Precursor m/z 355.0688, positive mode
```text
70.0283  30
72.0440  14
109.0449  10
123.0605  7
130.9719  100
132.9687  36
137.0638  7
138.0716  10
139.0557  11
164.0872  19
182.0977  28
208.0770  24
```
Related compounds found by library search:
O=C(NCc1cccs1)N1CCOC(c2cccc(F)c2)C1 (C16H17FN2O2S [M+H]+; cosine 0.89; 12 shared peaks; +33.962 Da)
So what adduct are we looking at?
[M+H]+
Formulas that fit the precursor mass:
C7H18ClF2N6O2PS (+2.6 ppm), C16H16ClFN2O2S (+2.9 ppm), C11H22ClF2O4PS (-5.0 ppm), C9H13ClF2N8OS (+7.2 ppm); 147 CHNOPSFCl formulas within 10 ppm
Determine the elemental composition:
C16H16ClFN2O2S
Which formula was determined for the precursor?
C16H17ClFN2O2S+
Elucidated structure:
O=C(NCc1ccc(Cl)s1)N1CCOC(c2ccccc2F)C1
Which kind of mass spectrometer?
Bruker timsTOF Pro 2
Which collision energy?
40 eV
CCS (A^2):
180.4
